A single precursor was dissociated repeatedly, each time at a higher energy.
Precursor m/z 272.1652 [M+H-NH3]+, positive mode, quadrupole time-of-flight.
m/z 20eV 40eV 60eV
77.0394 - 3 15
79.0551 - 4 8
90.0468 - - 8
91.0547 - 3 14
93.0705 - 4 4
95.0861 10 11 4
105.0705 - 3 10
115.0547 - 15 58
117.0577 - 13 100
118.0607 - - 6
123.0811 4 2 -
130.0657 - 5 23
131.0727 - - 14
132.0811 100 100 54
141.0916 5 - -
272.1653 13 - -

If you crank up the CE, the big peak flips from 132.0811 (C9H10N+) to 117.0577 (C8H7N+).
- Which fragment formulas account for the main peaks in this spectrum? 132.0811 C9H10N+; 131.0727 C9H9N+; 130.0657 C9H8N+; 117.0577 C8H7N+; 115.0547 C9H7+; 105.0705 C8H9+; 95.0861 C7H11+; 91.0547 C7H7+
- Molecular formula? C17H24N2O2
- Enter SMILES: NC1c2ccccc2CC1NC(=O)CCC1CCOCC1
